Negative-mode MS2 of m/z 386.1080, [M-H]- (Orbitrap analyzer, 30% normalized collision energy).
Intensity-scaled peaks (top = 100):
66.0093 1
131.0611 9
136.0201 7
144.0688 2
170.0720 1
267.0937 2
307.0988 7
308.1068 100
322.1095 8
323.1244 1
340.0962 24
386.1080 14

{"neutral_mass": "387.1165", "formula": "C18H18FN5O2S", "fragments": "308.1068 C17H13FN4O-, 307.0988 C17H12FN4O-", "groups": "methoxy; aniline nitrogen; benzene ring; aryl fluoride", "name": "Atuveciclib", "smiles": "COc1cc(F)ccc1-c1ncnc(Nc2cccc(CS(C)(=N)=O)c2)n1"}
